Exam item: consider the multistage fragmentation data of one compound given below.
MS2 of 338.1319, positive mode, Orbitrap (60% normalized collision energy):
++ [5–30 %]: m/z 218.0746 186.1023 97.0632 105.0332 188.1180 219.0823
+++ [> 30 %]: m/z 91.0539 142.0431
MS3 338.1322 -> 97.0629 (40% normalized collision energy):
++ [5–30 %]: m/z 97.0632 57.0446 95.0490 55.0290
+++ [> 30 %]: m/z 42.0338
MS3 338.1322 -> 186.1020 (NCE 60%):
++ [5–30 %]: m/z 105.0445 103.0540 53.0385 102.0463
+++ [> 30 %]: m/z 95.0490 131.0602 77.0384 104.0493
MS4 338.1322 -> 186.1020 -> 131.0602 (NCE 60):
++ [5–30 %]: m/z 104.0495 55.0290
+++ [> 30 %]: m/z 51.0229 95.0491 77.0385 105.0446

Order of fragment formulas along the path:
C19H20N3OS+ -(C15H13OS)-> C4H7N3+
C19H20N3OS+ -(C8H8OS)-> C11H12N3+ -(C3H5N)-> C8H7N2+
1. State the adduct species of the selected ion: [M+H]+
2. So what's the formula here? C19H19N3OS
3. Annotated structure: c1cccc(CCc2nnc(SCC(=O)c3ccccc3)n2C)c1
